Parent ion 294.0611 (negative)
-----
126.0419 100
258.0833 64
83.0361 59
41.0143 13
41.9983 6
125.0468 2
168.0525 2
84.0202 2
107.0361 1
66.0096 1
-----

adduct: [M+Cl]-
formula: C8H13N5O5
name: 6-Amino-5-azacytidine
smiles: Nc1nc(N)n(C2OC(CO)C(O)C2O)c(=O)n1
instrument: Orbitrap ID-X, MSn scans merged into one pseudo-MS2
collision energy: NCE 15/20/40/60 merged
